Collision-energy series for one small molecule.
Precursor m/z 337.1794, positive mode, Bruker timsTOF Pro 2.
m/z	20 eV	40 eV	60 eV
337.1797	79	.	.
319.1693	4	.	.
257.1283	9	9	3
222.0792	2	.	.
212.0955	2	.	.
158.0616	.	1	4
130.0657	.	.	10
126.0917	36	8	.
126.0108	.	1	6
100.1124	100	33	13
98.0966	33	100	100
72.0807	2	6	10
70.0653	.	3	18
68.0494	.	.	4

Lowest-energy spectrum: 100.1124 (C6H14N+) on top. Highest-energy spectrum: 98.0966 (C6H12N+) on top.
{"adduct": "[M+H]+", "fragments": "130.0657 C9H8N+, 126.0917 C7H12NO+, 100.1124 C6H14N+, 98.0966 C6H12N+, 72.0807 C4H10N+, 70.0653 C4H8N+", "formula": "C17H25ClN4O", "name": "1-{4-[(5-chloropyridin-2-yl)methyl]piperazin-1-yl}-2-[cyclopropyl(ethyl)amino]ethan-1-one", "smiles": "c1nc(CN2CCN(C(=O)CN(CC)C3CC3)CC2)ccc1Cl"}
